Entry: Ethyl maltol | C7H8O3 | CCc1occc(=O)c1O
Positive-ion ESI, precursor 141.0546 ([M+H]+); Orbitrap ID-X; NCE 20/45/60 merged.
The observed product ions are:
strong (>30%): 126.031 141.055
medium (5-30%): 55.018 71.013
weak (<5%): 43.018 56.026 67.054 69.033 97.028 98.036
